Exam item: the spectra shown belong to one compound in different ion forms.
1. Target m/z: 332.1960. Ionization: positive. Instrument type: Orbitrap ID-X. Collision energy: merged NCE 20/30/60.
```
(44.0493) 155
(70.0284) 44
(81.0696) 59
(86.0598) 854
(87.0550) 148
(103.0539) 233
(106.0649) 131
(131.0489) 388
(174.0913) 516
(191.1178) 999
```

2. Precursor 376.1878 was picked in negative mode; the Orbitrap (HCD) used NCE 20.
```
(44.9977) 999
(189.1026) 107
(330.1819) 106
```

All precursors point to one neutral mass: 331.1887 from 332.1960 as [M+H]+; 331.1896 from 376.1878 as [M+HCOO]-.
Q: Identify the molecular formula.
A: C18H25N3O3
Q: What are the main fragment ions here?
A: from the [M+H]+ precursor, 191.1178 C11H15N2O+, 174.0913 C11H12NO+, 131.0489 C9H7O+, 103.0539 C8H7+, 86.0598 C4H8NO+
Q: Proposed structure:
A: O=C1CC(c2ccccc2)N(C(=O)NC2CCC(O)CC2)CCN1
